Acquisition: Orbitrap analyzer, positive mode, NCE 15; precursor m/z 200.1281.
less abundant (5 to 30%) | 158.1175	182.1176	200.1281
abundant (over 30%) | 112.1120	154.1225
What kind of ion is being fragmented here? [M+H]+
What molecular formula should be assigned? C10H17NO3
Functional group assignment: carboxylic acid; amide
Name: 1-acetamido-4-methylcyclohexane-1-carboxylic acid
Suggested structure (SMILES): C(=O)(O)C1(NC(C)=O)CCC(C)CC1
